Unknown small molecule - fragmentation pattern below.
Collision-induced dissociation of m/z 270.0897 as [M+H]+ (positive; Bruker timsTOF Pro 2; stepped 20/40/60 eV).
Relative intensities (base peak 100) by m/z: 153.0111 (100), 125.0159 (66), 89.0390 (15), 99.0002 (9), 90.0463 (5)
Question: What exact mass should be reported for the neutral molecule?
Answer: 269.0819
Question: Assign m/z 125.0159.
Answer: C7H6Cl+
Question: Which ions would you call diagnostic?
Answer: 125.0159 = chlorobenzyl
Question: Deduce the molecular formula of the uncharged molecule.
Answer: C13H16ClNO3
Question: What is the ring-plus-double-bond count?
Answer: 6
Question: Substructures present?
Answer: carboxylic acid, amide, benzene ring, aryl chloride
Question: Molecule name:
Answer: (2S)-2-[(3-chloro-2-methylphenyl)formamido]-3-methylbutanoic acid
Question: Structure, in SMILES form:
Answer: Cc1c(Cl)cccc1C(=O)NC(C(=O)O)C(C)C
